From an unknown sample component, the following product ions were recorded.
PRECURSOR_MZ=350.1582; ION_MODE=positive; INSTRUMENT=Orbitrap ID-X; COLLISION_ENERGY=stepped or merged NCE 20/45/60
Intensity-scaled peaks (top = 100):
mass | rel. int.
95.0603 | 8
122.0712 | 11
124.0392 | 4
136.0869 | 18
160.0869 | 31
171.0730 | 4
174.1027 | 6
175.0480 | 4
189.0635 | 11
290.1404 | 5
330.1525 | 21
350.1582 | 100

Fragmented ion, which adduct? [M+H]+
Predicted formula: C17H18F3N5
Can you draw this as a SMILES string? Cc1ccnc(N2CC3CN(c4ccc(C(F)(F)F)nc4)CC3C2)n1
